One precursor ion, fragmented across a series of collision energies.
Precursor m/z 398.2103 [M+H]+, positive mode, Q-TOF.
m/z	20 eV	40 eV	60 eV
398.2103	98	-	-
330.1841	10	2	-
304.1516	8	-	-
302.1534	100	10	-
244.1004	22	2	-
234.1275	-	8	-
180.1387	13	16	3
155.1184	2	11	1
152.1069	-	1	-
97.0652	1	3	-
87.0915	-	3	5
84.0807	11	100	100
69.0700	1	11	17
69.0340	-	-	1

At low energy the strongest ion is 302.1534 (C13H24N3O3S+), but at high energy 84.0807 (C5H10N+) outgrows it.
Question: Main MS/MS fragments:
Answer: 330.1841 C15H28N3O3S+, 302.1534 C13H24N3O3S+, 244.1004 C11H18NO3S+, 180.1387 C11H18NO+, 155.1184 C8H15N2O+, 84.0807 C5H10N+, 69.0700 C5H9+
Question: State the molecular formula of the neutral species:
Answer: C19H31N3O4S
Question: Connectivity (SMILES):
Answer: O=C(C1CC1)N1CCN(S(=O)(=O)C2CCCN(C(=O)C3CCCC3)C2)CC1
